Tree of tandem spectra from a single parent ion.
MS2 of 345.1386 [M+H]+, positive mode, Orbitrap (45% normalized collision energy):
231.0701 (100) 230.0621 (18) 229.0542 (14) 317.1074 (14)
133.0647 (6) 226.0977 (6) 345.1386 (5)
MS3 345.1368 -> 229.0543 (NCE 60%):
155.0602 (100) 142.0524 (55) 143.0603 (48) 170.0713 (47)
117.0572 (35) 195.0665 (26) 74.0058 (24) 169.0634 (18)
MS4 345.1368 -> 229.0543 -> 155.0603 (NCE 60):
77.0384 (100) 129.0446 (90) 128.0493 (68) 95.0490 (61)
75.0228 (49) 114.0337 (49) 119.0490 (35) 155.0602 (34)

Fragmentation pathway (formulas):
C17H21N4O2S+ -(C6H12O2)-> C11H9N4S+
{"formula": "C17H20N4O2S", "smiles": "CCOC(=O)C(CC)Sc1nnc(-c2c[nH]c3ccccc23)n1C"}
